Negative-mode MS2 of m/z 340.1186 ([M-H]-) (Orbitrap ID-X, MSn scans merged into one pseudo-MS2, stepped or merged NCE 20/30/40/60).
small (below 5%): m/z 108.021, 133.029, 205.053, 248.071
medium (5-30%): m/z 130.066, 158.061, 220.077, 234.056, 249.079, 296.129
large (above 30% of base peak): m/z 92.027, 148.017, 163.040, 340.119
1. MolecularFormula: C19H19NO5
2. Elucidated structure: O=C(c1cc(OC)ccc1OC)N1CCc2c(cccc2C(=O)O)C1
